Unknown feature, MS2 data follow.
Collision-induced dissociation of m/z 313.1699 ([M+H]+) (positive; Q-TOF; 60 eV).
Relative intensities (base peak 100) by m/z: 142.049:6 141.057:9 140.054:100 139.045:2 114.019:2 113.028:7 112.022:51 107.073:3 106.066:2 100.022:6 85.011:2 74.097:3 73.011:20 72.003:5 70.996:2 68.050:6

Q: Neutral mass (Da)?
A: 312.1620
Q: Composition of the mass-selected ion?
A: C14H25N4O2S+
Q: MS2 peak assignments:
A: 140.054 C7H10NS+, 112.022 C5H6NS+, 100.022 C4H6NS+, 74.097 C4H12N+, 68.050 C4H6N+
Q: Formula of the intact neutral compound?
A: C14H24N4O2S
Q: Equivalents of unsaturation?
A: 5
Q: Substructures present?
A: amide; urea; thiazole
Q: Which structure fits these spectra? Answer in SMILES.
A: CCC(NC(=O)NCC(=O)NCC(C)C)c1nc(C)cs1
Q: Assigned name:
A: 2-({[1-(4-methyl-1,3-thiazol-2-yl)propyl]carbamoyl}amino)-N-(2-methylpropyl)acetamide
